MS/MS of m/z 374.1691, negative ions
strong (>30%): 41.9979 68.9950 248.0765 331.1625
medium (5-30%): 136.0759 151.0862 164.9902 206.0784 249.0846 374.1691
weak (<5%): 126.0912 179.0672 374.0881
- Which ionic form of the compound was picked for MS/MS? [M-H]-
- Possible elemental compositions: C21H27FNO2P (+0.1 ppm), C17H24F3N3O3 (-1.6 ppm), C13H31FN3O4PS (+1.8 ppm), C15H24ClF2N7 (+3.7 ppm); 35 CHNOPSFCl formulas within 5 ppm
- Write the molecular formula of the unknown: C17H24F3N3O3
- Major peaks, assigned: 331.1625 C16H22F3N2O2-; 164.9902 C4F3N2O2-; 136.0759 C8H10NO-; 68.9950 CF3-; 41.9979 CNO-
- Diagnostic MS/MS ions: 41.9979 = cyanate
- Predicted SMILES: O=C(NC1(C(F)(F)F)NC(=O)N(C2CCCCC2)C1=O)C1CCCCC1
- Name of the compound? N-[1-cyclohexyl-2,5-dioxo-4-(trifluoromethyl)imidazolidin-4-yl]cyclohexanecarboxamide
- Instrument: Orbitrap ID-X
- Which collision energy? merged NCE 20/30/60
